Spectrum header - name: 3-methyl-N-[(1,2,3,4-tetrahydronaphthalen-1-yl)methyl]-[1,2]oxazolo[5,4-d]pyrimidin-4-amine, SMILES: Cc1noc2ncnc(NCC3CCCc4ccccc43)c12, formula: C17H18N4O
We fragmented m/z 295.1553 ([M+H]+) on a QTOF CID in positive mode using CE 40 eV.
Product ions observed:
91.055 328 C7H7+
103.055 49 C8H7+
105.071 242 C8H9+
107.025 77
115.055 149 C9H7+
117.071 747 C9H9+
124.051 41
128.063 117 C10H8+
129.070 102 C10H9+
130.079 294 C10H10+
143.086 189 C11H11+
145.102 999 C11H13+
149.047 56 C6H5N4O+
151.062 54 C6H7N4O+
155.086 30
163.062 31 C7H7N4O+
Ion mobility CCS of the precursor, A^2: 166.5
